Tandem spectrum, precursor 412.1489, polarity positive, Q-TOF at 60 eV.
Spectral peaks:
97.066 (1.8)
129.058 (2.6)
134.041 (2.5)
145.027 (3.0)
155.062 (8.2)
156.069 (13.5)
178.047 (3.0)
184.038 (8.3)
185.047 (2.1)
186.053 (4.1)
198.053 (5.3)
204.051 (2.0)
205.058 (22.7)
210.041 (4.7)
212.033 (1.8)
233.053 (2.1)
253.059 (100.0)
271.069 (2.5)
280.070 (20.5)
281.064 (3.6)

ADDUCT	[M+H]+
CANDIDATE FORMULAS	C15H22FN9S2 (-1.8 ppm), C19H20F3N3O4 (+2.5 ppm), C13H23ClFN7O5 (-4.1 ppm), C15H24F6NO3P (+4.4 ppm); 161 CHNOPSFCl formulas within 10 ppm
FORMULA	C19H20F3N3O4
SMILES	n1c(C(=O)NC2(CCO)CCOC2)c(=O)cc(C)n1-c1cccc(C(F)(F)F)c1
